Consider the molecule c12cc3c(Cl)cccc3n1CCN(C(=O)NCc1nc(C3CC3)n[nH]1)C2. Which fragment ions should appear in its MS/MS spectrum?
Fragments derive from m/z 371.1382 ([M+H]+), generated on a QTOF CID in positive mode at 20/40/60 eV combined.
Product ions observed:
s > 30 %: 165.078; 122.072 [C6H8N3+]; 207.069 [C11H12ClN2+]; 371.140 [C18H20ClN6O+]; 190.043 [C11H9ClN+]
m 5–30 %: 233.049 [C12H10ClN2O+]; 198.079; 164.027 [C9H7ClN+]; 155.072 [C11H9N+]; 178.043 [C10H9ClN+]; 143.074 [C10H9N+]; 154.066 [C11H8N+]; 169.077 [C11H9N2+]; 197.072 [C12H9N2O+]
Ion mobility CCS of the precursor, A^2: 186.3
